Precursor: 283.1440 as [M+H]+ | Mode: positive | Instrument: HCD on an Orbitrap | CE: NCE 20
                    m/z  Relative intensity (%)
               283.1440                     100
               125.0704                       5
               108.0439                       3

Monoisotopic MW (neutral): 282.1368. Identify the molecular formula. C17H18N2O2. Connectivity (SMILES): c1ccc(C2(C)CC2C(=O)NCc2cncc(O)c2)cc1.
